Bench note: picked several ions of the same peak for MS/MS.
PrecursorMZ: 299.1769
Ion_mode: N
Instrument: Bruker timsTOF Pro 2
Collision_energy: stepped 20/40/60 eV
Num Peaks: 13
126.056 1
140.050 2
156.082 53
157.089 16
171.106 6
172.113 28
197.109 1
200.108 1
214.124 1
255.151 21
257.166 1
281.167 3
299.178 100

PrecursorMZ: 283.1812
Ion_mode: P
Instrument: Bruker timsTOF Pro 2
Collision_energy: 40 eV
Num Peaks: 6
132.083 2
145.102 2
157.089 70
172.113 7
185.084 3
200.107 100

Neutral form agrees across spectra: 300.1842 from 299.1769 as [M-H]-; 300.1845 from 283.1812 as [M+H-H2O]+.
What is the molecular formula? C18H24N2O2
Major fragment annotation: from the [M+H-H2O]+ precursor, 200.107 C13H14NO+; 172.113 C12H14N+; 157.089 C11H11N+
What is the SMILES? CC(O)C1(NC(=O)c2cc3cc(C(C)(C)C)ccc3[nH]2)CC1
